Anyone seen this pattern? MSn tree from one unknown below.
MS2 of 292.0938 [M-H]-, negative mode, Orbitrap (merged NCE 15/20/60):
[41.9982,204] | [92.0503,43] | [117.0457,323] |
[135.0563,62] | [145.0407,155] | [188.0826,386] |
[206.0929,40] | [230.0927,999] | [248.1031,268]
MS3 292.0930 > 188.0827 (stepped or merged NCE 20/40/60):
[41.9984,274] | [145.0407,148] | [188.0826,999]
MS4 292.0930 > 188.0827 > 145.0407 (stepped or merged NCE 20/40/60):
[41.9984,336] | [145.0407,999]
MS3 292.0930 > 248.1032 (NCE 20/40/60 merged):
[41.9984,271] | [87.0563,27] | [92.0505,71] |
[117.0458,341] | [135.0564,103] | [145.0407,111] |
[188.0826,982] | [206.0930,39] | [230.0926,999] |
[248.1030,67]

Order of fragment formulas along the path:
C13H14N3O5- -(C3H4O4)-> C10H10N3O- -(C2H5N)-> C8H5N2O-
C13H14N3O5- -(CO2)-> C12H14N3O3-
FORMULA	C13H15N3O5
CLASS	Benzenoids > Benzene and substituted derivatives
NP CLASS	Alkaloids > Anthranilic acid alkaloids > Anthranillic acid derivatives
SMILES	OC(=O)CC(=O)NC(C)C(=O)Nc1ccccc1C(N)=O
NAME	3-[[1-(2-carbamoylanilino)-1-oxopropan-2-yl]amino]-3-oxopropanoic acid
